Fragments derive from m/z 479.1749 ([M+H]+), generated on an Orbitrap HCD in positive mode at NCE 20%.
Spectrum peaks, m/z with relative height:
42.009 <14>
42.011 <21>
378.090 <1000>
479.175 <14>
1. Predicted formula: C25H26N4O4S
2. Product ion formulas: 378.090 C20H16N3O3S+
3. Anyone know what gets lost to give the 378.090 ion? C5H11NO
4. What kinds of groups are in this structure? amide; methoxy; thioether; benzene ring; indole; pyrimidine
5. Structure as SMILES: COc1ccc(C)cc1-n1c(SCC(=O)NCC2CCCO2)nc2c([nH]c3ccccc32)c1=O
